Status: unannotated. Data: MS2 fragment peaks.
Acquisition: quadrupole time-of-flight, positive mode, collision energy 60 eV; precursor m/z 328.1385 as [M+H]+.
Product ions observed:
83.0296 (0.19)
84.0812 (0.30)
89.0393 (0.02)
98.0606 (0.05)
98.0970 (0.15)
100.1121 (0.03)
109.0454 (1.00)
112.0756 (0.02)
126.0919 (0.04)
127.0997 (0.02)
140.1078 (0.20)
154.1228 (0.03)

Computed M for [M+H]+: 328.1385 - 1.0073 = 327.1312
formula_candidates=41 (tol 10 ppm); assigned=C16H22FNO3S; error=+2.4 ppm; rdbe=6
Fragments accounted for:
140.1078 C8H14NO+, loss of C8H9FO2S
126.0919 C7H12NO+, loss of C9H11FO2S
109.0454 C7H6F+, loss of C9H17NO3S; fluorobenzyl
98.0970 C6H12N+, loss of C10H11FO3S
98.0606 C5H8NO+, loss of C11H15FO2S
84.0812 C5H10N+, loss of C11H13FO3S; tetrahydropyridinium (piperidine type)
Candidate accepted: CC1CCN(C(=O)C(C)S(=O)(=O)Cc2cccc(F)c2)CC1, C16H22FNO3S.
